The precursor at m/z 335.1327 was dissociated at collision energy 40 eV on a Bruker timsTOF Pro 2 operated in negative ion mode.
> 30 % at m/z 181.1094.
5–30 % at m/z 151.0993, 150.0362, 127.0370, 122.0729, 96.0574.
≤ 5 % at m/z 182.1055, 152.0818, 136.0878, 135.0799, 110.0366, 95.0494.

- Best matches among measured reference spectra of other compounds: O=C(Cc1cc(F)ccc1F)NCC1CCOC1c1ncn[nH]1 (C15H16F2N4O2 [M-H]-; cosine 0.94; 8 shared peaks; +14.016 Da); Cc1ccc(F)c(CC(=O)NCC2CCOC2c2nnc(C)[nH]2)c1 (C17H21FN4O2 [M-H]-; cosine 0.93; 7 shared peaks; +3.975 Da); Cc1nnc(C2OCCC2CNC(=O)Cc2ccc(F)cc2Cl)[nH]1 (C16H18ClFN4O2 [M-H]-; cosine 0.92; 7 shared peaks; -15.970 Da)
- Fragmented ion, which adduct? [M-H]-
- Molecular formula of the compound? C16H18F2N4O2
- Give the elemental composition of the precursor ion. C16H17F2N4O2-
- What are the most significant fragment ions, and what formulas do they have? 181.1094 C8H13N4O-; 151.0993 C7H11N4-; 150.0362 C8H5FNO-; 127.0370 C7H5F2-; 122.0729 C6H8N3-
- Calc. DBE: 9
- Anyone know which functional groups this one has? amide; benzene ring; aryl fluoride
- Propose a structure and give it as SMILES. Cc1nnc(C2OCCC2CNC(=O)Cc2ccc(F)cc2F)[nH]1
